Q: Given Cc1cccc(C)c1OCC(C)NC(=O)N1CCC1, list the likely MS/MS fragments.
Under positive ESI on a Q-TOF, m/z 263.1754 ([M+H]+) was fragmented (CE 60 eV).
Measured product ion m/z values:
70.065 12 C4H8N+
77.039 53 C6H5+
79.054 24 C6H7+
84.044 49 C4H6NO+
91.054 14 C7H7+
105.070 12 C8H9+
113.071 100 C5H9N2O+
141.102 12 C7H13N2O+
CCS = 164.0
